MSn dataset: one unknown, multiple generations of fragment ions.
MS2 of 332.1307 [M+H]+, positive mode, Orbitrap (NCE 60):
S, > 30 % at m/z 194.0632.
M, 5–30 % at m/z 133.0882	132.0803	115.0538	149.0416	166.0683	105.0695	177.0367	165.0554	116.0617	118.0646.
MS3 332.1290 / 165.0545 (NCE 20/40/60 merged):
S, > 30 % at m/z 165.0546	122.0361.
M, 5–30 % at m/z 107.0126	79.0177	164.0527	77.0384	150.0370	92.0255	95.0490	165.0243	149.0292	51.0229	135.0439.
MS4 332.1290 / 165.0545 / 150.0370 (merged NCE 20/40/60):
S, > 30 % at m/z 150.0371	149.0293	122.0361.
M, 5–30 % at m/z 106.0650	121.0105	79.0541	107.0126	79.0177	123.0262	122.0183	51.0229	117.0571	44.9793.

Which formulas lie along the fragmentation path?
C18H22NO3S+, minus C9H13NS gives C9H9O3+
FORMULA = C18H21NO3S
SMILES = COc1cccc(C(=O)c2c(N)sc3c2CCC(C)C3)c1OC
